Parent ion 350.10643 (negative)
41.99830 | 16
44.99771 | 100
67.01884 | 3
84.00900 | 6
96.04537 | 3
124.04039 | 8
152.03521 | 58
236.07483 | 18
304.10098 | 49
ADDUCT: [M+HCOO]-
CANDIDATE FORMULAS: C16H19NO3S (-1.1 ppm), C14H13F2N5O (-1.9 ppm), C6H15ClF3N9 (-2.9 ppm); 20 CHNOPSFCl formulas within 5 ppm
FORMULA: C16H19NO3S
FRAGMENTS: 304.10098 C16H18NO3S-; 236.07483 C12H14NO2S-; 152.03521 C7H6NO3-
NEUTRAL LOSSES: CH2O2 (formic acid from the adduct) to 304.10098
SMILES: O=C(NCC(O)c1ccoc1)C1(c2cccs2)CCCC1
INSTRUMENT: Orbitrap ID-X, MSn scans merged into one pseudo-MS2
COLLISION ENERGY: stepped or merged NCE 15/20/40/60
